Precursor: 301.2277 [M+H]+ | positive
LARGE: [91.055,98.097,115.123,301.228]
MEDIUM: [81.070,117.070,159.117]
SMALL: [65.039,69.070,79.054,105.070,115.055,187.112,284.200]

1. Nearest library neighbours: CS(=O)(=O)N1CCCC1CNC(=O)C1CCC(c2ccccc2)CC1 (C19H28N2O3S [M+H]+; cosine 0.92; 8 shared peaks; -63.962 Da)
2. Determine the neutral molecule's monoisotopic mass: 300.2202
3. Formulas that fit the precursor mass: C19H28N2O (+0.9 ppm), C9H26F2N8O (+2.2 ppm), C17H33O2P (-4.6 ppm), C14H28F4N2 (+5.2 ppm), C18H33ClO (-5.2 ppm); 7 CHNOPSFCl formulas within 10 ppm
4. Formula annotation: C19H28N2O
5. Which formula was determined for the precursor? C19H29N2O+
6. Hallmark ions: 91.055 = benzyl/tropylium
7. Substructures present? amide; primary amine; benzene ring; piperidine
8. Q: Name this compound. 2-methyl-1-(4-phenylcyclohexanecarbonyl)piperidin-4-amine
9. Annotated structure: C(=O)(C1CCC(c2ccccc2)CC1)N1CCC(N)CC1C
10. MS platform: Bruker timsTOF Pro 2
11. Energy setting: stepped 20/40/60 eV
12. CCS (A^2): 180.8
